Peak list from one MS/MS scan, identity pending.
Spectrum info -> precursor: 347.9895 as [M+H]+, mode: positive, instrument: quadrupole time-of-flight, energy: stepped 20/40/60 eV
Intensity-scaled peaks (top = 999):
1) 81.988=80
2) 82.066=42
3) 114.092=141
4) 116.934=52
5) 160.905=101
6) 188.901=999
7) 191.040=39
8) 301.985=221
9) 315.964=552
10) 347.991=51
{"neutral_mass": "346.9827", "precursor_ion": "C12H15BrNO4S+", "fragments": "315.964 C11H11BrNO3S+, 301.985 C11H13BrNO2S+, 191.040 C10H9NOS+, 188.901 C5H2BrOS+, 160.905 C4H2BrS+, 114.092 C6H12NO+, 82.066 C5H8N+, 81.988 C4H2S+", "neutral_losses": "CH4O (methanol) to 315.964, CH2O2 (formic acid (or H2O + CO)) to 301.985", "formula": "C12H14BrNO4S", "rdbe": "6", "groups": "carboxylic acid; amide; methoxy; pyrrolidine; thiophene; aryl bromide", "smiles": "COCC1(C(=O)O)CCCN1C(=O)c1cc(Br)cs1", "name": "1-(4-bromothiophene-2-carbonyl)-2-(methoxymethyl)pyrrolidine-2-carboxylic acid"}
